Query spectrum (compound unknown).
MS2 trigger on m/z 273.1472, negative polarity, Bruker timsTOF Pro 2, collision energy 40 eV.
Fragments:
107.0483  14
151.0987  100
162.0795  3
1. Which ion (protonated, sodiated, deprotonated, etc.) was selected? [M-H]-
2. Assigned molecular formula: C13H18N6O
3. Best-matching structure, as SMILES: Cn1cc(CC(=O)N2CCCCC2c2nc[nH]n2)cn1
